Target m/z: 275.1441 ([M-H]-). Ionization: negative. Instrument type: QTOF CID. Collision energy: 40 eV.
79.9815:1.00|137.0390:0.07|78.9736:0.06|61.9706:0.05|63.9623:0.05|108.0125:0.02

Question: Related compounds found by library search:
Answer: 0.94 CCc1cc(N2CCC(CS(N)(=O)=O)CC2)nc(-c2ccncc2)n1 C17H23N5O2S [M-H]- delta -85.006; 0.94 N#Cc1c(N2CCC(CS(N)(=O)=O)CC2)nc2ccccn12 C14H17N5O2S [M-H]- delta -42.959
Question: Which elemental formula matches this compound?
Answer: C12H24N2O3S
Question: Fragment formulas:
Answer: 137.0390 C3H9N2O2S-, 79.9815 H2NO2S-, 78.9736 HNO2S-, 63.9623 O2S-, 61.9706 NOS-
Question: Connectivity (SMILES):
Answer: C(C)(CNC(=O)C1CCC(CC)CC1)S(N)(=O)=O
Question: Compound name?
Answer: (1s,4r)-4-ethyl-N-(2-sulfamoylpropyl)cyclohexane-1-carboxamide
